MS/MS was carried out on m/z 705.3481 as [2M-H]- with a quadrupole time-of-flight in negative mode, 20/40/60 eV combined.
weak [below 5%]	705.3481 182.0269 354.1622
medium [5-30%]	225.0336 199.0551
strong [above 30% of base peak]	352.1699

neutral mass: 353.1773
formula: C17H27N3O3S
fragments: 352.1699 C17H26N3O3S-, 225.0336 C9H9N2O3S-
smiles: CC(NC(=O)NC1CCCCCCC1)c1cccc(S(N)(=O)=O)c1
